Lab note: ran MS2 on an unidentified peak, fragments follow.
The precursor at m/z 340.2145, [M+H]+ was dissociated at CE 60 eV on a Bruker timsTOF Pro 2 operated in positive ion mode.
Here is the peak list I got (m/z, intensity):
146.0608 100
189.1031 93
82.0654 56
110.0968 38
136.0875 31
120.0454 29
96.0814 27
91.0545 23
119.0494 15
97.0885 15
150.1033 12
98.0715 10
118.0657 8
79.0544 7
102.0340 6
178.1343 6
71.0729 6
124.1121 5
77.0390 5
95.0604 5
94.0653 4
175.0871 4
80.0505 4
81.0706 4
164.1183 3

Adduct [M+H]+ -> M = 340.2145 - 1.0073 = 339.2072 Da
A 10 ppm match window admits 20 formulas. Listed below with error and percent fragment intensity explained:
C16H26FN5O2 +0.5 ppm, 100%
C17H30N3O2P -1.0 ppm, 100%
C11H27ClFN9 +3.0 ppm, 78%
C19H25N5O +3.9 ppm, 99%
C16H29N5OS -6.1 ppm, 99%
Candidate C19H25N5O preferred (+3.9 ppm, RDBE 10); candidates such as C16H26FN5O2 achieve the same coverage only with more heteroatom kinds.
Fragment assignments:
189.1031 C11H13N2O+, loss of C8H13N3
146.0608 C9H8NO+, loss of C10H18N4
136.0875 C7H10N3+, loss of C12H16N2O
120.0454 C7H6NO+, loss of C12H20N4
110.0968 C7H12N+, loss of C12H14N4O
96.0814 C6H10N+, loss of C13H16N4O
82.0654 C5H8N+, loss of C14H18N4O
Bond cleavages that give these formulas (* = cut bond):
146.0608 *CCOc1ccccc1C#N
120.0454 *Oc1ccccc1C#N
82.0654 *C1CCCN(*)C1
Note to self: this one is Cc1nc(C)n(CC2CCCN(CCOc3ccccc3C#N)C2)n1, C19H25N5O.
